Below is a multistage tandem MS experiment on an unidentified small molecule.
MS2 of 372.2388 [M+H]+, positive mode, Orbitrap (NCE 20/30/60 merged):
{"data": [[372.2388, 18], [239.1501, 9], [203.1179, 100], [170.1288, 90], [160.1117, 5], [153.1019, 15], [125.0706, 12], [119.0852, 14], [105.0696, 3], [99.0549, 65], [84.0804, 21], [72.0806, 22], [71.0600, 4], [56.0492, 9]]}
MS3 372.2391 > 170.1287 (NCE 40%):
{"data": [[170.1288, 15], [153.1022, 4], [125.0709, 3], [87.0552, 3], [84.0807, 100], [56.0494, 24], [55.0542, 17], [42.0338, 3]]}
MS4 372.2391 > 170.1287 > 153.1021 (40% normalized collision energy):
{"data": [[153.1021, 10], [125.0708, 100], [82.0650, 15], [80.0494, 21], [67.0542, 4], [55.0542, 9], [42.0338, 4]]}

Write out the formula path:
C20H30N5O2+ -(C12H14N2O)-> C8H16N3O+ -(H3N)-> C8H13N2O+
Question: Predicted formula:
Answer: C20H29N5O2
Question: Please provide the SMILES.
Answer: c1cccc2c1CCN(CCNC(=O)N1CCC(N3CCNC3=O)CC1)C2
